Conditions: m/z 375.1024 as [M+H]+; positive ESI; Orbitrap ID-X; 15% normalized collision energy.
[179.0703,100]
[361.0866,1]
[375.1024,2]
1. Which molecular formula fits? C18H18N2O5S
2. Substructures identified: ester, methoxy, aniline nitrogen, sulfonamide, benzene ring
3. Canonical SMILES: COC(=O)c1ccc(OC)c(CN2C=NS(=O)(=O)c3ccc(C)cc32)c1
